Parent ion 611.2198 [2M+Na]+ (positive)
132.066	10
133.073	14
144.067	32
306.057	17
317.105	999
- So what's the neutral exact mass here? 294.1150
- Provide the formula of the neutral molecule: C13H18N4O2S
- Number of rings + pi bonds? 7
- Resolved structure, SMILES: Cc1cccc(N(C)S(=O)(=O)c2cn(C(C)C)cn2)n1
- Which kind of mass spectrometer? Bruker timsTOF Pro 2
- Collision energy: 20/40/60 eV combined
- CCS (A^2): 239.3
